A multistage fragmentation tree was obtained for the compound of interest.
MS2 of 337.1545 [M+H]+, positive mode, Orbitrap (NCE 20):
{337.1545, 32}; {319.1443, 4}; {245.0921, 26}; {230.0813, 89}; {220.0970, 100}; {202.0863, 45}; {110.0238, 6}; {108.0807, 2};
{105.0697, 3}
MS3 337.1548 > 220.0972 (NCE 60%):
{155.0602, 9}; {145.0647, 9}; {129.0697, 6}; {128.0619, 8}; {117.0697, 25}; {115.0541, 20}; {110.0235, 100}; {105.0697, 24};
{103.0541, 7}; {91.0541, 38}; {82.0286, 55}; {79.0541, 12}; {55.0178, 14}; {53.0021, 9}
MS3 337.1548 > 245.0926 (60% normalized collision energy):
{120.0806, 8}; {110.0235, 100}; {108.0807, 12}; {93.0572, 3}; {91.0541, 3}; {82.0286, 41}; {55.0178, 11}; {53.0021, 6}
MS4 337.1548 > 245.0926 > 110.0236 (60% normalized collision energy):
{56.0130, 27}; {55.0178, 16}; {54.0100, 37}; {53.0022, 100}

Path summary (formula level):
C20H21N2O3+ -(C7H8)-> C13H13N2O3+ -(C8H9NO)-> C5H4NO2+
Molecular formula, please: C20H20N2O3. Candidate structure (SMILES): Cc1cccc(NC(=O)CN2C(=O)C3C4C=CC(C5CC45)C3C2=O)c1.
